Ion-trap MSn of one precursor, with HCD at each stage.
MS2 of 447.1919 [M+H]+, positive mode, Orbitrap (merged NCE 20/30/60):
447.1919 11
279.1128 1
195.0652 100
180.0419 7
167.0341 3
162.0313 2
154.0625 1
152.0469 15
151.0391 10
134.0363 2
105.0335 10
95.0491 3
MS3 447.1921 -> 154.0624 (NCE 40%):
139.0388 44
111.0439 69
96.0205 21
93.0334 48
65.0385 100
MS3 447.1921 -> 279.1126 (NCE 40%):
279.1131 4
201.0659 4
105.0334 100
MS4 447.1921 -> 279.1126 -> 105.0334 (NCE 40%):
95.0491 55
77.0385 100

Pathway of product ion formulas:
C26H27N2O5+ -(C18H17N2O2)-> C8H10O3+
C26H27N2O5+ -(C9H12O3)-> C17H15N2O2+ -(C10H10N2O)-> C7H5O+
formula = C26H26N2O5
smiles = COc1ccc(C(=O)Nc2ccc3c(c2)CN(C(=O)c2ccccc2)CC3)c(OC)c1OC
